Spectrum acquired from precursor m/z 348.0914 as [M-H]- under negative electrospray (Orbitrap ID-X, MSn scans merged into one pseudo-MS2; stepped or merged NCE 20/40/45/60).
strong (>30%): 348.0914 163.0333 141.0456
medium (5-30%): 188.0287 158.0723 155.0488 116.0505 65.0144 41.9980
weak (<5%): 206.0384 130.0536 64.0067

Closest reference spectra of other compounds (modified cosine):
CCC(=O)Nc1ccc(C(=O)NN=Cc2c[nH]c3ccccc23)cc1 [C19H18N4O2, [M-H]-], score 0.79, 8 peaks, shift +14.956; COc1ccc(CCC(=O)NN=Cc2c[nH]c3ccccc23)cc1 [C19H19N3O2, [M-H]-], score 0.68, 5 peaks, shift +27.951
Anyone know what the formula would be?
C18H15N5OS
Any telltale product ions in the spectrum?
41.9980 = cyanate
Present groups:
amide; benzene ring; indole; thiophene; pyrazole
Molecular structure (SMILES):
N(=Cc1c[nH]c2ccccc12)NC(=O)c1cc(-c2ccc(C)s2)[nH]n1
